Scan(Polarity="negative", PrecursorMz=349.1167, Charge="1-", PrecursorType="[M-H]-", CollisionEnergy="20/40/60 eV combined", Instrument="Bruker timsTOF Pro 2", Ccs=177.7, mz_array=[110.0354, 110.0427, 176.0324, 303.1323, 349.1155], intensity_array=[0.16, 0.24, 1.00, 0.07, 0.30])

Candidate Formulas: C18H17F3N2O2 (-0.7 ppm), C10H21F3N4O4S (+1.2 ppm), C11H22F4N4S2 (+5.1 ppm), C14H13F3N8 (+7.0 ppm), C13H18N8O2S (-9.6 ppm); 85 CHNOPSFCl formulas within 10 ppm
Formula: C18H17F3N2O2
Smiles: c12ccccc1C(NC(=O)Cn1cc(C(F)(F)F)ccc1=O)CCC2
Name: 2-[2-oxo-5-(trifluoromethyl)-1,2-dihydropyridin-1-yl]-N-(1,2,3,4-tetrahydronaphthalen-1-yl)acetamide
